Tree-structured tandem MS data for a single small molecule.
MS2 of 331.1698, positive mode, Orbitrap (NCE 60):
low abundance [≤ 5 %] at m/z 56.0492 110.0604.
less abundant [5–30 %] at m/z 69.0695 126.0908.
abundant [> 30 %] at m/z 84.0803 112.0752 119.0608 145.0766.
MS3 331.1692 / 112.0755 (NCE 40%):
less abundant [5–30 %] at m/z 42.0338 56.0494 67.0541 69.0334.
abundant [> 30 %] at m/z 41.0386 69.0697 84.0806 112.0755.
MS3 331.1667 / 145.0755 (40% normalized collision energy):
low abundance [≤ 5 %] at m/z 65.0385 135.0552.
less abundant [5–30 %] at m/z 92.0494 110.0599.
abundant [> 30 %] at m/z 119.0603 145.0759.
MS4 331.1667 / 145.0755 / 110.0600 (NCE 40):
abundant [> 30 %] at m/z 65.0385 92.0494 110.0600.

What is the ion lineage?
C15H27N2O4S+, minus C9H17NO3S gives C6H10NO+
C15H27N2O4S+, minus C6H18O4S gives C9H9N2+
{"adduct": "[M+H]+", "formula": "C15H26N2O4S", "smiles": "CC(=O)N1CCCC(C(=O)N2CCC(C)(C)S(=O)(=O)CC2)C1"}
